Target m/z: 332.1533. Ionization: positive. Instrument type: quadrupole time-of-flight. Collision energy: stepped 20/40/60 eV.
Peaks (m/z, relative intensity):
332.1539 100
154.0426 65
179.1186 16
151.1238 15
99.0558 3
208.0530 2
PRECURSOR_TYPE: [M+H-H2O]+. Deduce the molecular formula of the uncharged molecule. C18H24ClN3O2. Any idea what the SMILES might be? CN1C(=O)CC(C(=O)NC2CCCC2CN)C1c1cccc(Cl)c1. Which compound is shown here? N-[2-(aminomethyl)cyclopentyl]-2-(3-chlorophenyl)-1-methyl-5-oxopyrrolidine-3-carboxamide.
